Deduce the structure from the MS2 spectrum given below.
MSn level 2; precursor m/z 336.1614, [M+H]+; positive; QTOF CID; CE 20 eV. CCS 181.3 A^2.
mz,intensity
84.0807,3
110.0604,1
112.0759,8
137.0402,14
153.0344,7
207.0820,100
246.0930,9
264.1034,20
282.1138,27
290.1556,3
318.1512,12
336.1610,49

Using [M+H]+, the arithmetic 336.1614 - 1.0073 gives 335.1541 Da for M.
formula_candidates=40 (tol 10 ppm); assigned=C18H22FNO4; error=+2.5 ppm; rdbe=8
Formulas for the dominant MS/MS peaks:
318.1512 C18H21FNO3+, loss of water (H2O)
282.1138 C14H17FNO4+, loss of C4H6
264.1034 C14H15FNO3+, loss of C4H8O
207.0820 C12H12FO2+, loss of C6H11NO2
137.0402 C8H6FO+, loss of C10H17NO3
These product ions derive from c1(C(=O)N2CCCC(C(=O)O)C2)ccc(F)c(COCC2CC2)c1, molecular formula C18H22FNO4.
